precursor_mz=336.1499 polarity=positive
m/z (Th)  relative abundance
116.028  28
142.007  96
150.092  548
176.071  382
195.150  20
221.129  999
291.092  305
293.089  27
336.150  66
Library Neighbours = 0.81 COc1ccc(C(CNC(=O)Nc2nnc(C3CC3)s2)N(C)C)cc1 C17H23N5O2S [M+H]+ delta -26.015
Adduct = [M+H]+
Formula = C15H21N5O2S
Fragments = 291.092 C13H15N4O2S+; 221.129 C12H17N2O2+; 176.071 C10H10NO2+; 150.092 C9H12NO+; 142.007 C4H4N3OS+
Rdbe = 8
Smiles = COc1ccccc1C(CNC(=O)Nc1nnc(C)s1)N(C)C
Instrument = Bruker timsTOF Pro 2
Collision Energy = 20 eV
Ccs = 180.6
